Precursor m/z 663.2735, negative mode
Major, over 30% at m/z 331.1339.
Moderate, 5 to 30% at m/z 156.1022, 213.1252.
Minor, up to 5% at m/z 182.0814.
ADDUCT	[2M-H]-
FORMULA	C14H24N2O5S
FRAGMENTS	213.1252 C10H17N2O3-, 156.1022 C8H14NO2-
SMILES	CN(C(=O)N1CCC(CCC(=O)O)CC1)C1CCS(=O)(=O)C1
INSTRUMENT	Bruker timsTOF Pro 2
COLLISION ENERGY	stepped 20/40/60 eV
CCS	249.4
